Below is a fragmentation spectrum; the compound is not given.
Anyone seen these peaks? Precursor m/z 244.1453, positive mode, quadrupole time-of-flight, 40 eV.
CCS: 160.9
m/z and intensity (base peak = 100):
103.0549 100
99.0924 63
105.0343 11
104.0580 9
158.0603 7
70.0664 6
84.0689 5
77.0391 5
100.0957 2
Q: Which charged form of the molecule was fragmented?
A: [M+H]+
Q: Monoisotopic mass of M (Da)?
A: 243.1372
Q: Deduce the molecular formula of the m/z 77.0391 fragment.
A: C6H5+
Q: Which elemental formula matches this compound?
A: C14H17N3O
Q: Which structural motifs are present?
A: secondary amine, tertiary amine, benzene ring, piperazine
Q: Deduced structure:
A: N1CCN(Cc2ncc(-c3ccccc3)o2)CC1
